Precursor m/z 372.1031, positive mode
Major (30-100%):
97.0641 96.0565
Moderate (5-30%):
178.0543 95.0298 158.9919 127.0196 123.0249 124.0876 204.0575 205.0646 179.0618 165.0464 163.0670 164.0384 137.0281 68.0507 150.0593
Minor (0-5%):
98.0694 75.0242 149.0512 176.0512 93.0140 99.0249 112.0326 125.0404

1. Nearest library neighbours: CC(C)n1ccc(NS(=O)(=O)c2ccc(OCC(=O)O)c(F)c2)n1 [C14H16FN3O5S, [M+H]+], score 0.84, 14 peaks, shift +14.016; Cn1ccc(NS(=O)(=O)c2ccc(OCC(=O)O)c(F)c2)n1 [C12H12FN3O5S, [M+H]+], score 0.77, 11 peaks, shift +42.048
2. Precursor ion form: [M+H]+
3. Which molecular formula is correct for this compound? C15H18FN3O5S
4. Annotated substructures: carboxylic acid, sulfonamide, benzene ring, pyrazole, aryl fluoride
5. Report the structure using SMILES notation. Cc1cc(NS(=O)(=O)c2ccc(OCC(=O)O)c(F)c2)nn1C(C)C
6. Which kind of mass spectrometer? Bruker timsTOF Pro 2
7. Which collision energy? 60 eV
8. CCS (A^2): 186.8
